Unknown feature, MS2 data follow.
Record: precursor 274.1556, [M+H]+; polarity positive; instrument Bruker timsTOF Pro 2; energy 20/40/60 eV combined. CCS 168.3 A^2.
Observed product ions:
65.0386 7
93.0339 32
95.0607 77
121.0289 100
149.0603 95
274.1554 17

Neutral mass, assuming [M+H]+: 274.1556 - 1.0073 = 273.1483 Da.
10 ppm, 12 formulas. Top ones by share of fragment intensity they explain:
C8H19N9S -0.3 ppm, 100%
C7H21ClFN7O +1.1 ppm, 63%
C15H19N3O2 +2.2 ppm, 100%
C10H20ClN7 +5.3 ppm, 100%
C8H16FN9O +7.8 ppm, 100%
C15H19N3O2 or C8H19N9S? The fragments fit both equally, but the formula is C15H19N3O2 (+2.2 ppm, RDBE 8).
Annotated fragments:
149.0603 C9H9O2+, loss of C6H11N3
121.0289 C7H5O2+, loss of C8H15N3
95.0607 C5H7N2+, loss of C10H13NO2
93.0339 C6H5O+, loss of C9H15N3O
65.0386 C5H5+, loss of C10H15N3O2
Everything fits CCOc1ccc(C(=O)N(C)Cc2nccn2C)cc1, a C15H19N3O2 molecule.
